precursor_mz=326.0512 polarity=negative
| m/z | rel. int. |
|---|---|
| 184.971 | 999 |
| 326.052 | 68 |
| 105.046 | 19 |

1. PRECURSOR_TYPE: [M-H]-
2. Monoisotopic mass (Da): 327.0582
3. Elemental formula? C13H18BrN3O2
4. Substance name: 1-(3-bromo-2-methylpyridin-4-yl)-3-[1-(methoxymethyl)cyclobutyl]urea
5. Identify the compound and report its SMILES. COCC1(NC(=O)Nc2ccnc(C)c2Br)CCC1
6. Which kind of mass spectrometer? Bruker timsTOF Pro 2
7. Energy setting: 20 eV
8. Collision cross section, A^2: 167.9
